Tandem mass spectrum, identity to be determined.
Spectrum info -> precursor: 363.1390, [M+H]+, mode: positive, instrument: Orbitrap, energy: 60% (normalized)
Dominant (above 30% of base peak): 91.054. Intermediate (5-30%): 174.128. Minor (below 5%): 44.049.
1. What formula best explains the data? C20H24Cl2N2
2. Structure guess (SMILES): c1cccc(CN2CCC(NCCc3ccc(Cl)cc3Cl)CC2)c1
3. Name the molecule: NAE-IN-M22
